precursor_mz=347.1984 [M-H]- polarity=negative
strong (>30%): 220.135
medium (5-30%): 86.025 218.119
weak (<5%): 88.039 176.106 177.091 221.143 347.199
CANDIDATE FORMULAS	C19H28N2O4 (+2.2 ppm), C9H27ClF2N10 (-5.7 ppm), C12H25FN8O3 (+6.6 ppm); 31 CHNOPSFCl formulas within 10 ppm
FORMULA	C19H28N2O4
FRAGMENTS	220.135 C13H18NO2-; 218.119 C13H16NO2-; 86.025 C3H4NO2-
GROUPS	carboxylic acid; amide; tertiary amine; benzene ring; morpholine
SMILES	CN(CC(=O)O)CC1CN(C(=O)c2ccccc2C(C)(C)C)CCO1
INSTRUMENT	Bruker timsTOF Pro 2
COLLISION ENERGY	40 eV
CCS	184.3
